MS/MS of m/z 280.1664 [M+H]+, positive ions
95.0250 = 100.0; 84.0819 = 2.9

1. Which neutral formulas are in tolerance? C12H26NO4P (-2.9 ppm), C14H21N3O3 (+3.0 ppm), C12H23F2N3S (+3.8 ppm), C9H22ClN7O (+6.0 ppm), C14H24ClF2N (+9.3 ppm); 12 CHNOPSFCl formulas within 10 ppm
2. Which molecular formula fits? C14H21N3O3
3. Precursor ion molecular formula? C14H22N3O3+
4. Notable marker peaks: 84.0819 = tetrahydropyridinium (piperidine type)
5. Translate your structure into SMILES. CC(C)(C)n1cc(C(=O)N2CCCCC2C(=O)O)cn1
6. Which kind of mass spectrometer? Bruker timsTOF Pro 2
7. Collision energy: 60 eV
8. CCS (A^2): 169.0
